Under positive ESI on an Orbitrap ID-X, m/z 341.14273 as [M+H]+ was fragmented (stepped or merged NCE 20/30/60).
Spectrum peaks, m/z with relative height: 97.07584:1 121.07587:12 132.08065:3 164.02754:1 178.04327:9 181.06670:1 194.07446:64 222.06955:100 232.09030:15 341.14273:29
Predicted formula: C18H20N4OS. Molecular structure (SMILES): n1cnc(SCC(=O)N2CCc3ccccc32)cc1N1CCCC1.
